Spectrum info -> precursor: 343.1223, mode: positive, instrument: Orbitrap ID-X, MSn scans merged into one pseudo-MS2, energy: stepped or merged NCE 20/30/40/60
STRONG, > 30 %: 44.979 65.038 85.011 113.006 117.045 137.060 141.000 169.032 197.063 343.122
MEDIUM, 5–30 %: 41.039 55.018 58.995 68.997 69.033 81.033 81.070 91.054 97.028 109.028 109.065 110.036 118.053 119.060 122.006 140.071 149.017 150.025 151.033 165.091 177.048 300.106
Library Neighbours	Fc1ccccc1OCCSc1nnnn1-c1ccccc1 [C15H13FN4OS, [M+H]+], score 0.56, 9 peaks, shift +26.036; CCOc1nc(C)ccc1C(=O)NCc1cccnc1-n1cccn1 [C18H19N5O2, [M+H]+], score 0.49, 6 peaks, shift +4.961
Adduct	[M+H]+
Candidate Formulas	C17H18N4O2S (-0.1 ppm), C13H23FO7S (+0.5 ppm), C19H19ClN2O2 (+4.4 ppm); 38 CHNOPSFCl formulas within 5 ppm
Formula	C17H18N4O2S
Precursor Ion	C17H19N4O2S+
Fragments	197.063 C10H13O2S+; 169.032 C8H9O2S+; 137.060 C8H9O2+; 65.038 C5H5+; 44.979 CHS+
Smiles	O(CCSc1nnnn1-c1ccccc1)c1ccc(OCC)cc1
